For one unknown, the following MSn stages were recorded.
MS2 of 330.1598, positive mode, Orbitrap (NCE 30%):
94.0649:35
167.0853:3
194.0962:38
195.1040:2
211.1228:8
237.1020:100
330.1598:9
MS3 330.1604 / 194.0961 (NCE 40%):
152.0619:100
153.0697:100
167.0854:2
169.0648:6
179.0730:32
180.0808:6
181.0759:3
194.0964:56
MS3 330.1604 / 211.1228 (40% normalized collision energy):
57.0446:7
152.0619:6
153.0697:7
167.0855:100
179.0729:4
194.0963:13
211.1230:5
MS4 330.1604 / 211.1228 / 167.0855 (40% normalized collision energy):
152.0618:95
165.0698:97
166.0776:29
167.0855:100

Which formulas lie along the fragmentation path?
C21H20N3O+, minus C7H8N2O gives C14H12N+
C21H20N3O+, minus C7H5NO gives C14H15N2+, minus CH4N2 gives C13H11+
1. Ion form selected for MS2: [M+H]+
2. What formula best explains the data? C21H19N3O
3. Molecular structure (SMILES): CC(=NNC(=O)Nc1ccccc1)c1ccc(-c2ccccc2)cc1
